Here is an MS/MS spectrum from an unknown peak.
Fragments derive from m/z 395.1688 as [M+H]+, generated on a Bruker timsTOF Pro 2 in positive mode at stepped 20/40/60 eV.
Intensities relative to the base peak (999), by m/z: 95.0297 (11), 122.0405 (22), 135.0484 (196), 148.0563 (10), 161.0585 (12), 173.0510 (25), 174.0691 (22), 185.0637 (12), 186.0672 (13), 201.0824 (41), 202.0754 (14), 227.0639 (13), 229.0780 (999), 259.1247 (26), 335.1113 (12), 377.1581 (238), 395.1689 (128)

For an [M+H]+ ion, the uncharged species has mass 395.1688 - 1.0073 = 394.1615 Da.
Entry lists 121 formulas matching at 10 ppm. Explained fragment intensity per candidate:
C19H21F3N4O2 -0.3 ppm, 100%
C20H25F2N2O2P -1.6 ppm, 99%
C21H25ClF2N2O -2.1 ppm, 99%
C22H20F2N4O +2.6 ppm, 100%
C14H19FN10O3 -2.6 ppm, 99%
The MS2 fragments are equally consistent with C22H20F2N4O and with C19H21F3N4O2; C22H20F2N4O is the formula (+2.6 ppm, RDBE 14).
Diagnostic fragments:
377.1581 C22H19F2N4+, loss of water (H2O)
229.0780 C13H10FN2O+, loss of C9H11FN2
201.0824 C12H10FN2+, loss of C10H11FN2O
Taken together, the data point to O=C(Nc1c(F)cccc1NC1CC1)c1nn(-c2ccccc2F)c2c1CCC2 (C22H20F2N4O).
